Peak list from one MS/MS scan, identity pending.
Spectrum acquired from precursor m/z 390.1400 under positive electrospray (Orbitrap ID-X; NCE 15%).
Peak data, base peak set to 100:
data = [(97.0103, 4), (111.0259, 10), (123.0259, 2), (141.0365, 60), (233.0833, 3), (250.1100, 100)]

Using [M+H]+, the arithmetic 390.1400 - 1.0073 gives 389.1327 Da for M.
Elemental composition C18H20FN5O2S (+1.4 ppm, RDBE 11), picked from 54 formulas within 5 ppm.
Interpreting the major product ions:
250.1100 C11H13FN5O+, loss of C7H8OS
141.0365 C7H9OS+, loss of C11H12FN5O
111.0259 C6H7S+, loss of C12H14FN5O2
97.0103 C5H5S+, loss of C13H16FN5O2
Observed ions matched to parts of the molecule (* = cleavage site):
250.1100 *NC(=O)Nc1nnn(Cc2ccccc2F)c1C
141.0365 *C(CCO)c1cccs1
111.0259 *CC(*)c1cccs1
97.0103 *C(*)c1cccs1
Answer: C18H20FN5O2S, Cc1c(NC(=O)NC(CCO)c2cccs2)nnn1Cc1ccccc1F
Stereochemistry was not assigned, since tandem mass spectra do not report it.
